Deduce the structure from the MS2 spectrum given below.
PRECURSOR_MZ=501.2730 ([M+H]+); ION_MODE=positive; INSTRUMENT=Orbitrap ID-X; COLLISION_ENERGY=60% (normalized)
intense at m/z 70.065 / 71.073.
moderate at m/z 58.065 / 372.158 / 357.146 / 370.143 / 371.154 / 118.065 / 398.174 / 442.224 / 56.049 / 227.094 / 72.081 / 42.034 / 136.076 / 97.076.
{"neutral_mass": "500.2648", "precursor_ion": "C27H33N8O2+", "fragments": "372.158 C20H18N7O+, 357.146 C20H17N6O+, 71.073 C4H9N+, 70.065 C4H8N+, 58.065 C3H8N+", "formula": "C27H32N8O2", "rdbe": "16", "class": "Piperazines", "groups": "alcohol; tertiary amine; aniline nitrogen; benzene ring; pyridine; piperazine; pyrazole", "smiles": "C=CCn1c(=O)c2cnc(Nc3ccc(N4CCN(C)CC4)cc3)nc2n1-c1cccc(C(C)(C)O)n1"}
